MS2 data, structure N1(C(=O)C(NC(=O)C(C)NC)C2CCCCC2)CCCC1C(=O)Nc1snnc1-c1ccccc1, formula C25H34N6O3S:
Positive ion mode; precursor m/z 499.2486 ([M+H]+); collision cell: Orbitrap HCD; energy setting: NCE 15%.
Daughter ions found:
mass	Abundance	label
275.097	79	C13H15N4OS+
247.090	100
225.160	45	C12H21N2O2+
197.165	37	C11H21N2O+
70.065	50	C4H8N+
